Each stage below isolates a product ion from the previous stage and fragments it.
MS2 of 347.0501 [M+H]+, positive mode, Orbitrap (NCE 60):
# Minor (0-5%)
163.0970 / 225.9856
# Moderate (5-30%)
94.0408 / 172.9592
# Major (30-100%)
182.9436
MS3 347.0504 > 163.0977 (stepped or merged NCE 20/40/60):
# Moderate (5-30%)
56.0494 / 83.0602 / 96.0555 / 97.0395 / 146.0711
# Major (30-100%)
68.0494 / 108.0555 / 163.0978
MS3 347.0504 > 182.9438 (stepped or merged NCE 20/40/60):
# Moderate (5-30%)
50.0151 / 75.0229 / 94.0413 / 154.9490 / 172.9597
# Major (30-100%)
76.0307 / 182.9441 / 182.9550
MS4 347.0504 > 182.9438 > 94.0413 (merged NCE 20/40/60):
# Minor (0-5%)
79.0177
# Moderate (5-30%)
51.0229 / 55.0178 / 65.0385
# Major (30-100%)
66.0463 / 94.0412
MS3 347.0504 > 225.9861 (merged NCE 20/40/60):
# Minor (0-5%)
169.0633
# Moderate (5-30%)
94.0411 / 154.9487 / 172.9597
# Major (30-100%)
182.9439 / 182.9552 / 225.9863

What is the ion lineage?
C15H16BrN4O+ -(C7H5BrO)-> C8H11N4+
C15H16BrN4O+ -(C8H12N4)-> C7H4BrO+
C15H16BrN4O+ -(C6H7N3)-> C9H9BrNO+
FORMULA: C15H15BrN4O
SMILES: O=C(c1ccccc1Br)N1CCN(c2ncccn2)CC1
NAME: 2-[4-(2-bromobenzoyl)-1-piperazinyl]pyrimidine
